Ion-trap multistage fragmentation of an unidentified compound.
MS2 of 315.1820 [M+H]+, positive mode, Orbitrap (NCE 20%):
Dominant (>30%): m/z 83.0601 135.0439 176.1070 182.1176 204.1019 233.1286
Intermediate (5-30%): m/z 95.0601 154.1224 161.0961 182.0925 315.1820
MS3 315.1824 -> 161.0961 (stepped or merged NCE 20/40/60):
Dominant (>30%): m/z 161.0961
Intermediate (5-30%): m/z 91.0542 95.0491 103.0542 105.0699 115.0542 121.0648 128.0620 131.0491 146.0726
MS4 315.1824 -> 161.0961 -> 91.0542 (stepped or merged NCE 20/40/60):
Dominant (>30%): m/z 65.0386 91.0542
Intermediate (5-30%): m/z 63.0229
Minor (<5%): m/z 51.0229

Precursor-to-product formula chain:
C17H23N4O2+ -(C6H10N4O)-> C11H13O+ -(C4H6O)-> C7H7+
formula	C17H22N4O2
smiles	COc1cccc(C2CCCN2C(=O)NCc2cnn(C)c2)c1
